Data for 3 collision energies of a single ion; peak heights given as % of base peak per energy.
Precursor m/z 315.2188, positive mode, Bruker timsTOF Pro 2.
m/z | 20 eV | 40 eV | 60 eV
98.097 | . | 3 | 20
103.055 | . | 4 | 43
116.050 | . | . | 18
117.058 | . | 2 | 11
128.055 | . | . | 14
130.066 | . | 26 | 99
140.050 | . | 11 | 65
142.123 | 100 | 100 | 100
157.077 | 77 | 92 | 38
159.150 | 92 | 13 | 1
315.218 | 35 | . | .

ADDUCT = [M+H]+
FRAGMENTS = 159.150 C8H19N2O+, 157.077 C10H9N2+, 142.123 C8H16NO+, 140.050 C10H6N+, 98.097 C6H12N+
FORMULA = C18H26N4O
SMILES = OCCN1CCC(CNCc2c[nH]nc2-c2ccccc2)CC1
